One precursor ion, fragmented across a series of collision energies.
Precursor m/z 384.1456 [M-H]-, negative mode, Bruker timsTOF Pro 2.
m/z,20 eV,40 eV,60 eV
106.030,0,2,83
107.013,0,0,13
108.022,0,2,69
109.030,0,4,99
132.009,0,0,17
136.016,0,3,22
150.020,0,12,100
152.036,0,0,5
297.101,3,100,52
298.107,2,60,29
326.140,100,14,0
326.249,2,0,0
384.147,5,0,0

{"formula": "C21H23NO6", "smiles": "CCOc1cc(C(=O)NC2CCCOc3ccccc32)ccc1OCC(=O)O"}
